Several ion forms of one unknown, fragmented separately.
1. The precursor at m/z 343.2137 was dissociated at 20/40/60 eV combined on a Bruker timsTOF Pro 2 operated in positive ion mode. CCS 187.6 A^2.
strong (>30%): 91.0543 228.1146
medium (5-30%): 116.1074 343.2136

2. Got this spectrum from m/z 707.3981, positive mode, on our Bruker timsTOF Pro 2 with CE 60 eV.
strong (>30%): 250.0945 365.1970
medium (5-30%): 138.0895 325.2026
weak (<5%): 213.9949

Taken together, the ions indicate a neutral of 342.2064 from 343.2137 as [M+H]+, 342.2044 from 707.3981 as [2M+Na]+.
Q: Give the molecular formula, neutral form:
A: C19H26N4O2
Q: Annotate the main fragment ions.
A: from the [M+H]+ precursor, 228.1146 C13H14N3O+, 116.1074 C6H14NO+, 91.0543 C7H7+
Q: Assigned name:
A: N-[2-(1-benzyl-1H-imidazol-2-yl)ethyl]-2-(hydroxymethyl)-3-methylpyrrolidine-1-carboxamide
Q: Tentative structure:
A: CC1CCN(C(=O)NCCc2nccn2Cc2ccccc2)C1CO
